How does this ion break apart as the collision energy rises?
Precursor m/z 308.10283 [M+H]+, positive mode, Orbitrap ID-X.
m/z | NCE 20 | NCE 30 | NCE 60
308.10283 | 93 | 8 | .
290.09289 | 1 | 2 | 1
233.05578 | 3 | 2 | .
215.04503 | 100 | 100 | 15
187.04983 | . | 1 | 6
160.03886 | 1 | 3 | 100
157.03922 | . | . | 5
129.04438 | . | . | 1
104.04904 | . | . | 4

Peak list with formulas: 215.04503 C11H7N2O3+. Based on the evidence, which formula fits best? C17H13N3O3. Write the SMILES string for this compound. c12cc3cc(C(=O)Nc4ccccc4)c(N)nc3cc1OCO2.
